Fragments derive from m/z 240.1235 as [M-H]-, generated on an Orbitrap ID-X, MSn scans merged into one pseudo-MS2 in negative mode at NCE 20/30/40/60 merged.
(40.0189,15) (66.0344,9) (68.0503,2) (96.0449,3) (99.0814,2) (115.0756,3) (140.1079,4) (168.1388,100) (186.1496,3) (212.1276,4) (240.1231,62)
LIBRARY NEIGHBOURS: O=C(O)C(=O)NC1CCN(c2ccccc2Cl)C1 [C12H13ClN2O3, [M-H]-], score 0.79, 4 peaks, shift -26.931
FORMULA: C12H19NO4
SMILES: CCC(C)(C)C(=O)C(=O)N1CCCC1C(=O)O
